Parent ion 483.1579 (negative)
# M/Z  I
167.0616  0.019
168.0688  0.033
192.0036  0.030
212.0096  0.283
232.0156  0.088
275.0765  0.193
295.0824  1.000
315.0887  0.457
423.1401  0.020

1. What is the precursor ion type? [M-H]-
2. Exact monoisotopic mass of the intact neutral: 484.1657
3. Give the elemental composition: C24H23F3N6S
4. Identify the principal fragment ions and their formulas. 315.0887 C13H14F3N4S-; 295.0824 C13H13F2N4S-; 275.0765 C13H12FN4S-; 232.0156 C8H5F3N3S-; 212.0096 C8H4F2N3S-
5. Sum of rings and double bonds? 15
6. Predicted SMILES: Cc1c(CN2CCC(Nc3ncnc4sc(CC(F)(F)F)cc34)CC2)ccc2[nH]c(C#N)cc12
7. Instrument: Orbitrap ID-X
8. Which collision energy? NCE 60
